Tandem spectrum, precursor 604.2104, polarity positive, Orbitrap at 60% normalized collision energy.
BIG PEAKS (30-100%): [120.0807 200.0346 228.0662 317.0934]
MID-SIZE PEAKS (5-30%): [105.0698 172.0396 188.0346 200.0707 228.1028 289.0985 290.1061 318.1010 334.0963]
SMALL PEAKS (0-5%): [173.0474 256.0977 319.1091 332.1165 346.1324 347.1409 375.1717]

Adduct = [M+H]+
Formula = C32H33N3O7S
Smiles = CCOc1c2c(c(OCC)c3ncccc13)CN(c1ccc(CS(=O)(=O)NC(=O)Cc3ccccc3OC)cc1C)C2=O
